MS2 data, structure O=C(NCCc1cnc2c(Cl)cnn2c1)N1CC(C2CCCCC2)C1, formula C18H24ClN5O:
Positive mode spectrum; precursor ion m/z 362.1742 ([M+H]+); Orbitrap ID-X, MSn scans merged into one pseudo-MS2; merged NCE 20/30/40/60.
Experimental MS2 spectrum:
<mz>140.1433 362.1743 81.0697 223.0382 55.0541 56.0130 197.0589 67.0541 167.0245 180.0323 131.0477 132.0555 123.1167 109.0647 79.0541 83.0854</mz>
<relInt>100 63 58 48 27 23 19 18 14 13 12 12 10 9 9 7</relInt>
